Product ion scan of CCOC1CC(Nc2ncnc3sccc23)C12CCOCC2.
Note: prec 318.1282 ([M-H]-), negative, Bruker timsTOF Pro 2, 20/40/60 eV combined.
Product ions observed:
Abundant (>30%): 318.1282 [C16H20N3O2S-]; 272.0864 [C14H14N3OS-]. Less abundant (5-30%): 150.0134 [C6H4N3S-]; 242.0761 [C13H12N3S-]; 176.0289 [C8H6N3S-]; 159.9978 [C7H2N3S-]; 149.0178 [C7H5N2S-]; 161.0051. Low abundance (<5%): 123.0024; 240.0600 [C13H10N3S-]; 135.0024 [C6H3N2S-]; 121.9944.
